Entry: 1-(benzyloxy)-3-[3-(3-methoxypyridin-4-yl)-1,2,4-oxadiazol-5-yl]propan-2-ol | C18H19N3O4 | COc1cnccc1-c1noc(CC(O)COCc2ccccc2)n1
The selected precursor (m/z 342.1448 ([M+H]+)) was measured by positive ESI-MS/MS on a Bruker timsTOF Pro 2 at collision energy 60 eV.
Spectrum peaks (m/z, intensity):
80.0500: 83 = C5H6N+
91.0547: 163 = C7H7+
93.0453: 205
108.0449: 115 = C6H6NO+
120.0449: 999
121.0403: 605
135.0533: 648
151.0505: 293
Collision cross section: 180.0
